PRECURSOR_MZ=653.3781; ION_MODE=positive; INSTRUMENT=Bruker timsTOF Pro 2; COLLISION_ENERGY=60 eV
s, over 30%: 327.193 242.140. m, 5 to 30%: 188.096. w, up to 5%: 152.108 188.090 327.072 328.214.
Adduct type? [2M+H]+
Which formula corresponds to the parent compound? C17H22N6O
What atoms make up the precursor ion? C34H45N12O2+
What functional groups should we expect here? lactam; piperidine; pyrazole
SMILES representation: Cc1ccn(-c2ccc(N3CCCC(N4CCCC4=O)C3)nn2)n1
